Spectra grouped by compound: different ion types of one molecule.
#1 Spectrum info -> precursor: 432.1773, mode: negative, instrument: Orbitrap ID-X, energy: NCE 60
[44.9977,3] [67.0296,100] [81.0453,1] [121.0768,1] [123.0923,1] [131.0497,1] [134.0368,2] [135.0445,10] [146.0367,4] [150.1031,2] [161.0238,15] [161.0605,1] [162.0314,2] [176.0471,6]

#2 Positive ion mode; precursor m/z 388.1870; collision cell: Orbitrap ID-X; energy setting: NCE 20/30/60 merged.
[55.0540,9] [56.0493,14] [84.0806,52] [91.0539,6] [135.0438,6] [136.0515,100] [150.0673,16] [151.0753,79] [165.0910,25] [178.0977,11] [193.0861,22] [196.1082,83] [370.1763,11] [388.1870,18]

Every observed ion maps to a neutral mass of 387.1791 from 432.1773 as [M+HCOO]-; 387.1797 from 388.1870 as [M+H]+.
{"formula": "C20H25N3O5", "fragments": "from the [M+HCOO]- precursor, 176.0471 C8H6N3O2-; 135.0445 C8H7O2-; 67.0296 C3H3N2-; 44.9977 CHO2-", "smiles": "COc1cccc(CCC(=O)N2CCC(n3cc(C(=O)O)cn3)CC2)c1OC"}
